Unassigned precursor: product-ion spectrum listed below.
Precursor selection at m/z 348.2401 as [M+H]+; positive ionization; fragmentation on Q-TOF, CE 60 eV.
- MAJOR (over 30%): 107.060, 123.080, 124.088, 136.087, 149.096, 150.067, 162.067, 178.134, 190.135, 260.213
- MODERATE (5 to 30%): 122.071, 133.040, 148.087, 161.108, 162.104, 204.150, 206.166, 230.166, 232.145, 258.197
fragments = 260.213 C16H26N3+; 190.135 C11H16N3+; 178.134 C10H16N3+; 162.067 C8H8N3O+; 136.087 C7H10N3+
formula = C18H29N5O2
groups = amide, aniline nitrogen, urea, pyridine, piperidine
smiles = CCCC(NC(N)=O)C(=O)Nc1cnc(N2CCCCC2C)c(C)c1
name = (2R)-2-(carbamoylamino)-N-[5-methyl-6-(2-methylpiperidin-1-yl)pyridin-3-yl]pentanamide
